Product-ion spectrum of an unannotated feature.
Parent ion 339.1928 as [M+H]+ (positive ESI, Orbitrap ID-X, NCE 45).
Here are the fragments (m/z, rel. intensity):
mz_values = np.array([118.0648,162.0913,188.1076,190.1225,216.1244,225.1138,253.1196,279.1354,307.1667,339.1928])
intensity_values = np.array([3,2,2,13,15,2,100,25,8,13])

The [M+H]+ assignment implies a neutral mass of 339.1928 - 1.0073 = 338.1855 Da.
Even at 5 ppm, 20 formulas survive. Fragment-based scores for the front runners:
C18H22N6O 0.0 ppm, 100%
C10H23F5N6O +0.5 ppm, 88%
C10H26N8O3S +2.0 ppm, 89%
best_formula=C18H22N6O ppm_error=0.0 rdbe=11
Candidate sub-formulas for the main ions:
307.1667 C17H19N6+, loss of methanol (CH4O)
279.1354 C15H15N6+, loss of C3H8O
253.1196 C13H13N6+, loss of C5H10O
216.1244 C11H14N5+, loss of C7H9NO
Substructures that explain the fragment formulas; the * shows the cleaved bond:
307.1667 *C1CCN(c2nnc(-c3cc(-c4ccccc4)n[nH]3)n2C)CC1
Formula C18H22N6O - structure COC1CCN(c2nnc(-c3cc(-c4ccccc4)n[nH]3)n2C)CC1.
